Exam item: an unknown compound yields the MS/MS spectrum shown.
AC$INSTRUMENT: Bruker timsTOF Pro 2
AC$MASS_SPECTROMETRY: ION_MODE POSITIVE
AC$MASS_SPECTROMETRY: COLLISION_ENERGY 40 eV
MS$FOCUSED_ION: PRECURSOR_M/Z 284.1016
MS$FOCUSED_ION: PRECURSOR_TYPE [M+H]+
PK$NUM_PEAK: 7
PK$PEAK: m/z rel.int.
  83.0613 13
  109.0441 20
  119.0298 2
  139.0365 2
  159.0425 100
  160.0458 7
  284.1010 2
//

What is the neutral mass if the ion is [M+H]+? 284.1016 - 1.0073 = 283.0943 Da.
Mass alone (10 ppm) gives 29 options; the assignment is C13H12F3N3O, error +3.8 ppm, RDBE 8.
Observed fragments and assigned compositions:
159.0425 C8H6F3+, loss of C5H7N3O
109.0441 C7H6F+, loss of C6H7F2N3O
83.0613 C4H7N2+, loss of C9H6F3NO
Parts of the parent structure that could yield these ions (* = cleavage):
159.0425 *Cc1ccc(C(F)(F)F)cc1
83.0613 *c1ccnn1C
Result: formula C13H12F3N3O, SMILES Cn1nccc1C(=O)NCc1ccc(C(F)(F)F)cc1
